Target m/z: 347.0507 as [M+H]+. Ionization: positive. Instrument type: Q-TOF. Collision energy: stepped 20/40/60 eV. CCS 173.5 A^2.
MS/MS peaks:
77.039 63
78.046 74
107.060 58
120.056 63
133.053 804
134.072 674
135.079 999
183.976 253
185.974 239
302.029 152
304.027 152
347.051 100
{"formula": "C15H15BrN4O", "smiles": "N1(C(C(N)=O)c2ccc(Br)cc2)CCc2cncnc2C1", "name": "2-(4-bromophenyl)-2-{5H,6H,7H,8H-pyrido[3,4-d]pyrimidin-7-yl}acetamide"}
